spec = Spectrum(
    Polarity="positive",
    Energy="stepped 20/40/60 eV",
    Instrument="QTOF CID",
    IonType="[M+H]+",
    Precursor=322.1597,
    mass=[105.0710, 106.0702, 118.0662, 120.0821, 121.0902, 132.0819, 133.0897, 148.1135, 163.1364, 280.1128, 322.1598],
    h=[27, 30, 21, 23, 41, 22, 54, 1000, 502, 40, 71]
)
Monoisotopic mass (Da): 321.1511. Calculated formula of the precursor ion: C16H24N3O2S+. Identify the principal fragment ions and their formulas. 280.1128 C13H18N3O2S+; 163.1364 C11H17N+; 148.1135 C10H14N+; 121.0902 C8H11N+. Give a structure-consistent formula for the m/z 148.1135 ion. C10H14N+. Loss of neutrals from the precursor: C3H6 (propene) to 280.1128. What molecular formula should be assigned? C16H23N3O2S. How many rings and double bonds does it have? 7. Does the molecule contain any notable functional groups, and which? aniline nitrogen; sulfonamide; benzene ring; imidazole. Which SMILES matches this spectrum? Cc1ccc(C)c(N(C(C)C)S(=O)(=O)c2cn(C)c(C)n2)c1. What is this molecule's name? N-(2,5-dimethylphenyl)-1,2-dimethyl-N-(propan-2-yl)-1H-imidazole-4-sulfonamide.
